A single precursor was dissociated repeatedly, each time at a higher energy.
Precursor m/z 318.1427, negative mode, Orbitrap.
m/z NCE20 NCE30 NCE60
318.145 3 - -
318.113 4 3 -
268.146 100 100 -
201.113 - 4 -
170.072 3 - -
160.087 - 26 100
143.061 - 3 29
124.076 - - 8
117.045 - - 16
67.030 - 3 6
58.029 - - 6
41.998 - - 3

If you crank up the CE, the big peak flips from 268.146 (C16H18N3O-) to 160.087 (C9H10N3-).
Adduct: [M-H]-
Fragments: 268.146 C16H18N3O-; 160.087 C9H10N3-; 143.061 C9H7N2-; 117.045 C7H5N2-
Formula: C17H19F2N3O
Smiles: CC(NC(=O)CC1C=CCC1)c1nc2ccccc2n1C(F)F
